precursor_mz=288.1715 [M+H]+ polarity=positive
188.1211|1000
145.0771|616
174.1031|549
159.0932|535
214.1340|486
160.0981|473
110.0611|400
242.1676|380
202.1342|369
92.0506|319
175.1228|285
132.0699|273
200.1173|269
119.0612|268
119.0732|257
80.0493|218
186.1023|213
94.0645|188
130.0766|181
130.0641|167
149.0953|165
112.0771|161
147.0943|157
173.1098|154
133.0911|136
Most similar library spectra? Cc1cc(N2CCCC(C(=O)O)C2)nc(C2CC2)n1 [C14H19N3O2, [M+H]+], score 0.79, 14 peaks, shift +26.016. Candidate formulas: C7H23FN7O2P (+2.6 ppm), C16H21N3O2 (+2.9 ppm), C15H26ClNO2 (-3.4 ppm); 15 CHNOPSFCl formulas within 10 ppm. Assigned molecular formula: C16H21N3O2. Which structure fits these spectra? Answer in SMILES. O=C(O)C1CCCN(c2cc(C3CC3)nc(C3CC3)n2)C1. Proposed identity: (3R)-1-(2,6-dicyclopropylpyrimidin-4-yl)piperidine-3-carboxylic acid. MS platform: Bruker timsTOF Pro 2. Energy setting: 60 eV. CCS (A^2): 170.1.
